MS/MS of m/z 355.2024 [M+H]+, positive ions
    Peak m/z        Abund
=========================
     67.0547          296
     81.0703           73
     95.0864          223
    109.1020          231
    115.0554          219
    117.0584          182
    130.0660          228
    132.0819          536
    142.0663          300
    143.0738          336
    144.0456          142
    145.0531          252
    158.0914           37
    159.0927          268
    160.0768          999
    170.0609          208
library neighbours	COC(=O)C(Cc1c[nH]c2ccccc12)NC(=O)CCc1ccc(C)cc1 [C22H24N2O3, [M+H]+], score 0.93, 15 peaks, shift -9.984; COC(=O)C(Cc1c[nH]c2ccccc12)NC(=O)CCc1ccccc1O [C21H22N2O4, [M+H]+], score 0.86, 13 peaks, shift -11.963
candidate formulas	C21H26N2O3 (+2.2 ppm), C11H24F2N8O3 (+3.3 ppm), C19H23FN6 (-4.8 ppm), C15H31ClN2O5 (+8.4 ppm), C26H26O (-9.2 ppm); 44 CHNOPSFCl formulas within 10 ppm
formula	C21H26N2O3
fragments	160.0768 C10H10NO+; 159.0927 C10H11N2+; 143.0738 C10H9N+; 142.0663 C10H8N+; 132.0819 C9H10N+; 130.0660 C9H8N+; 109.1020 C8H13+; 67.0547 C5H7+
rdbe	10
smiles	COC(=O)C(Cc1c[nH]c2ccccc12)NC(=O)CC1CC2CCC1C2
instrument	Bruker timsTOF Pro 2
collision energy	60 eV
ccs	182.5
